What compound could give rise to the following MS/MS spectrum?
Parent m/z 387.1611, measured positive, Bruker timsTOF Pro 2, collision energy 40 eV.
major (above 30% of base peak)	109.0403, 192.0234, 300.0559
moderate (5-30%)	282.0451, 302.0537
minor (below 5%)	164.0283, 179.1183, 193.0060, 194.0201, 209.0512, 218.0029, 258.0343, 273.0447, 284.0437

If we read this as [M+H]+, the neutral should be 387.1611 - 1.0073 = 386.1538 Da.
Entry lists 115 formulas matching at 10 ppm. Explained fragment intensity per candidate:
C15H23FN6O3S +0.5 ppm, 97%
C10H24ClFN10OS +2.7 ppm, 97%
C18H22N6O2S +3.4 ppm, 97%
Result: C18H22N6O2S (+3.4 ppm, RDBE 11). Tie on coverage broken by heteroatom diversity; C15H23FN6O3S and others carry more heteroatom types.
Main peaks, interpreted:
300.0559 C13H10N5O2S+, loss of C5H13N
282.0451 C13H8N5OS+, loss of C5H15NO
192.0234 C8H6N3OS+, loss of C10H17N3O
179.1183 C10H15N2O+, loss of C8H8N4OS
109.0403 C5H5N2O+, loss of C13H18N4OS
Solution: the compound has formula C18H22N6O2S and SMILES CCC(CC)n1nc(C)cc1C(=O)Nc1nc(-c2c[nH]c(C(N)=O)c2)cs1.
